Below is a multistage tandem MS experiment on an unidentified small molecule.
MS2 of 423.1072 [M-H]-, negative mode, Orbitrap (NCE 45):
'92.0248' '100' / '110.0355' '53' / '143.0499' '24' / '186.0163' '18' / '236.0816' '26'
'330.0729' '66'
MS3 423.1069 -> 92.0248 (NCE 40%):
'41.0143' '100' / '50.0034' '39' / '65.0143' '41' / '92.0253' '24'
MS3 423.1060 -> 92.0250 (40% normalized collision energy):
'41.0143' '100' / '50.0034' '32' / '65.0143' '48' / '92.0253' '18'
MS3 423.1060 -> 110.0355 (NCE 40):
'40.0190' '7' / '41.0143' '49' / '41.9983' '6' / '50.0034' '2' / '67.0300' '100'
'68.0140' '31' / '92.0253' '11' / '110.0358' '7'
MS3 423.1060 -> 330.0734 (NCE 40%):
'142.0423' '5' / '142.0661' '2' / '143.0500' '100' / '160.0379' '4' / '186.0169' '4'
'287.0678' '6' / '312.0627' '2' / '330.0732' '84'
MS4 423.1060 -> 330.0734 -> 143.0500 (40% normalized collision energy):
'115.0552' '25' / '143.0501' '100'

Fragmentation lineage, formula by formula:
C22H14F3N4O2- -(C18H12F3NO2)-> C4H2N3-
C22H14F3N4O2- -(C18H12F3NO2)-> C4H2N3-
C22H14F3N4O2- -(C18H10F3NO)-> C4H4N3O-
- Chemical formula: C22H15F3N4O2
- Enter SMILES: Nc1nccc(Oc2ccc3c(C(=O)Nc4cccc(C(F)(F)F)c4)cccc3c2)n1
